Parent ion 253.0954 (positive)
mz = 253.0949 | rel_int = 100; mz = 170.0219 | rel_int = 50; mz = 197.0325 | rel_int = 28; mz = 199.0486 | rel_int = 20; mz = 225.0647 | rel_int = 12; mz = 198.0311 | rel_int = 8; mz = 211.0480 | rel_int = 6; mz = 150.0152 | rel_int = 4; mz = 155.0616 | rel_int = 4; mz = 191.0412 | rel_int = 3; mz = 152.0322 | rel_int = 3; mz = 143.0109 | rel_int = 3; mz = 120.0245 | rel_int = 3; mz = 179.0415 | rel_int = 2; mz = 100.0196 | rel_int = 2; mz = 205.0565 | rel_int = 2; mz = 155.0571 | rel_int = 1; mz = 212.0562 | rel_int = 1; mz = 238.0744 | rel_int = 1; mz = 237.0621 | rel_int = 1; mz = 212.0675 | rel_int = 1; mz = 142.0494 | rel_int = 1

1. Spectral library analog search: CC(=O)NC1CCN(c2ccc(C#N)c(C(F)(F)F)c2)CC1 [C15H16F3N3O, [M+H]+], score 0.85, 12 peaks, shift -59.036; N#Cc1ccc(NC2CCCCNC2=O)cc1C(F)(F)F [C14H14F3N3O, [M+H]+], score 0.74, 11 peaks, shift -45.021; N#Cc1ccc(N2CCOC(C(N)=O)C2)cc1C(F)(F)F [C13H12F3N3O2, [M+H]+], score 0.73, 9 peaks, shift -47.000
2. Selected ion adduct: [M+H-CH3OH]+
3. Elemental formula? C14H15F3N2O
4. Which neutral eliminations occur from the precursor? C2H4 (ethylene) to 225.0647
5. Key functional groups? methoxy, aniline nitrogen, nitrile, benzene ring, piperidine, trifluoromethyl
6. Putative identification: 4-(4-methoxypiperidin-1-yl)-2-(trifluoromethyl)benzonitrile
7. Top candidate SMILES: COC1CCN(c2ccc(C#N)c(C(F)(F)F)c2)CC1
8. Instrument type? Bruker timsTOF Pro 2
9. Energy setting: 20/40/60 eV combined
10. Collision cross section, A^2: 155.7
